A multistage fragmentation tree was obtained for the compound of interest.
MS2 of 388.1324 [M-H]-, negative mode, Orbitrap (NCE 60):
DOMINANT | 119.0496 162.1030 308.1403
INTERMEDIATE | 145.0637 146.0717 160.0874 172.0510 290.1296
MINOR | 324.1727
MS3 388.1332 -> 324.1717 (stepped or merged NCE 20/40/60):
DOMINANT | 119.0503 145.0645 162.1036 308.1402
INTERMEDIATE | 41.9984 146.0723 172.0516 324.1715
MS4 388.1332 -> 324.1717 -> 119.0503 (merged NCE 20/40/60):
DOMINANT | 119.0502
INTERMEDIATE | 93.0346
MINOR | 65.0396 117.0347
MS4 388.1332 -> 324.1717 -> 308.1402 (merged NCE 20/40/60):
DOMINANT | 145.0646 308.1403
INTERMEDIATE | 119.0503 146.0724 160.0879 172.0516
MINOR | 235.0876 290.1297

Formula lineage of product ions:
C19H22N3O4S- -(O2S)-> C19H22N3O2- -(C11H15N3O)-> C8H7O-
C19H22N3O4S- -(O2S)-> C19H22N3O2- -(CH4)-> C18H18N3O2-
Formula	C19H23N3O4S
Smiles	N1(C)c2cc(C)c(NC(=O)CCc3ccc(OC)cc3)cc2N(C)S1(=O)=O
